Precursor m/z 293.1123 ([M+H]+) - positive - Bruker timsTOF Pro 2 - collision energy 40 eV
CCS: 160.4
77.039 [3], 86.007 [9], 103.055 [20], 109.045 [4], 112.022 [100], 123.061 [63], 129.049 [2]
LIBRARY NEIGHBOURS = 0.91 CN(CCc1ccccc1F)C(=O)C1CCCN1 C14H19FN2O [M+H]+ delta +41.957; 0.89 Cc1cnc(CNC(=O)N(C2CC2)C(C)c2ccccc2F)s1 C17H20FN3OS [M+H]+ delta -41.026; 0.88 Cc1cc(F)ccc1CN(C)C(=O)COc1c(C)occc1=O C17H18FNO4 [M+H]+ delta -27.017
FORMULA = C15H17FN2OS
DIAGNOSTIC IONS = 109.045 = fluorobenzyl
GROUPS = amide, benzene ring, thiazole, aryl fluoride
SMILES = c1cnc(C(C)NC(=O)CC(C)c2ccc(F)cc2)s1
